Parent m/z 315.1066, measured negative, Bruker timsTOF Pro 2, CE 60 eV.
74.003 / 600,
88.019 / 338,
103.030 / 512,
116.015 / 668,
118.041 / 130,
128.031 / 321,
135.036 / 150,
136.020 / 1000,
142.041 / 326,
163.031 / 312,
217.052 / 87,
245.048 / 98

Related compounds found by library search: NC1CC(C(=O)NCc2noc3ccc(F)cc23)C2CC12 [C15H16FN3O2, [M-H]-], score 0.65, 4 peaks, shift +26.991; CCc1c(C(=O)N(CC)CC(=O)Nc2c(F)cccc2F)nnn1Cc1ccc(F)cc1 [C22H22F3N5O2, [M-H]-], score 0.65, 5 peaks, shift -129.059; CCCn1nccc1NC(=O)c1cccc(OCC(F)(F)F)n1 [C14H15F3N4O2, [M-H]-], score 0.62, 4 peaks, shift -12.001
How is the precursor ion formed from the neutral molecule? [M-H]-
Determine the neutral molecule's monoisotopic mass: 316.1136
Which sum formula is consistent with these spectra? C16H14F2N4O
RDB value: 11
Functional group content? amide, nitrile, benzene ring, pyridine, aryl fluoride
Structure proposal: CCN(CC(=O)Nc1c(F)cccc1F)c1ccc(C#N)nc1
